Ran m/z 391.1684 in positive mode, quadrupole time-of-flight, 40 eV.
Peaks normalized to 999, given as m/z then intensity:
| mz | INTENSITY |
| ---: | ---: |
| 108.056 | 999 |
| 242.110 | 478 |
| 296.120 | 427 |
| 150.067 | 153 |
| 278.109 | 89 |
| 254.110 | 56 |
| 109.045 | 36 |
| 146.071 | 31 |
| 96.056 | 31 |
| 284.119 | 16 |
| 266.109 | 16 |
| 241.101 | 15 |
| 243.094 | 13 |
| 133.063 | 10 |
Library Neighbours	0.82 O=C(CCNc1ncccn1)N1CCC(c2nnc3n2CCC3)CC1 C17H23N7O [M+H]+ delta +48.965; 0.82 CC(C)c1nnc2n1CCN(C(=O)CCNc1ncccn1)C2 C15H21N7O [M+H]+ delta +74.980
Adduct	[M+H]+
Candidate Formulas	C21H19FN6O (+1.8 ppm), C14H29Cl2FN4O3 (+2.7 ppm), C18H25F3N2O2S (+5.7 ppm), C16H32Cl2O6 (+9.0 ppm), C15H24F2N6O2S (-9.8 ppm); 117 CHNOPSFCl formulas within 10 ppm
Formula	C21H19FN6O
Smiles	O=C(CCNc1ncccn1)Nc1ccc2[nH]c(Cc3ccccc3F)nc2c1
